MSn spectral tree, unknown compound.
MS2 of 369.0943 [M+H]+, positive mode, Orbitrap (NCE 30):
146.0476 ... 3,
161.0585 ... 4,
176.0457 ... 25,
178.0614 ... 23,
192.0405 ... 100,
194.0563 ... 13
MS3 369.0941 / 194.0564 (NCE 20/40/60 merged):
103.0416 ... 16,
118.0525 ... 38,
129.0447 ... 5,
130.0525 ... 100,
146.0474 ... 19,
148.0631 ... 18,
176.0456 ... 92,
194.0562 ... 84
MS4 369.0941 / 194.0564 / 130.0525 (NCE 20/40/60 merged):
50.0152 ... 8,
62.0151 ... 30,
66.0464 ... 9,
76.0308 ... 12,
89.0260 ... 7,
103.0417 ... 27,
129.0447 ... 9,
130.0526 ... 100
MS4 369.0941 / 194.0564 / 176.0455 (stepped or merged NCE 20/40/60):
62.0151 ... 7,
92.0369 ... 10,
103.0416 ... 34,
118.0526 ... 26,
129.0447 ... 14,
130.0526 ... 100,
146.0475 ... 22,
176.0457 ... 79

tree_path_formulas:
C16H13N6O5+, minus C8H5N3O2 gives C8H8N3O3+, minus H2NO3 gives C8H6N2+
C16H13N6O5+, minus C8H5N3O2 gives C8H8N3O3+, minus H2O gives C8H6N3O2+
{"formula": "C16H12N6O5", "smiles": "O=[N+]([O-])c1ccc2nc(COCc3nc4ccc([N+](=O)[O-])cc4[nH]3)[nH]c2c1"}
